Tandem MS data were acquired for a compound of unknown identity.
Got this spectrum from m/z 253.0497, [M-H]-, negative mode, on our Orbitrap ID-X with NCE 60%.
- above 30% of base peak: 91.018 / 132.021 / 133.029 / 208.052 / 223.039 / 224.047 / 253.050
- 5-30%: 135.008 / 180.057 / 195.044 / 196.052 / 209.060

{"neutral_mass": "254.0579", "precursor_ion": "C15H9O4-", "fragments": "209.060 C14H9O2-; 208.052 C14H8O2-; 133.029 C8H5O2-; 132.021 C8H4O2-; 91.018 C6H3O-", "formula": "C15H10O4", "rdbe": "11", "class": "Phenylpropanoids and polyketides > Isoflavonoids > Isoflav-2-enes", "np_class": "Shikimates and Phenylpropanoids / Isoflavonoids / Isoflavones", "groups": "phenol; benzene ring", "smiles": "O=c1c(-c2ccc(O)cc2)coc2cc(O)ccc12", "name": "daidzein", "reported_from": "Glycine max, Trifolium pratense and others"}
